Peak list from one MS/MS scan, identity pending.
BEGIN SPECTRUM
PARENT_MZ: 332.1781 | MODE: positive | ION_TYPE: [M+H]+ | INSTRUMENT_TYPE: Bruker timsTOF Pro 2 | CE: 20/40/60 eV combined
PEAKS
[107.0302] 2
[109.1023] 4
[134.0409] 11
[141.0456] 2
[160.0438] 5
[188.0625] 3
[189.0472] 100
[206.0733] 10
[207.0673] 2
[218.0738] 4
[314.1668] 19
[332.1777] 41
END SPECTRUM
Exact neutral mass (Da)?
331.1696
Ion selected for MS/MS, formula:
C18H23FN3O2+
Annotated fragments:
314.1668 C18H21FN3O+; 206.0733 C10H9FN3O+; 189.0472 C10H6FN2O+
The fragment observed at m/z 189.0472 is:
C10H6FN2O+
Can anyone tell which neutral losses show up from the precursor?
H2O (water) to 314.1668
Determine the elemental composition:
C18H22FN3O2
Rings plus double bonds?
9
Substructure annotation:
amide; alcohol; benzene ring; pyrazole; aryl fluoride
Structure, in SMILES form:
C1(CCO)(CNC(=O)c2ccn(-c3cccc(F)c3)n2)CCCC1
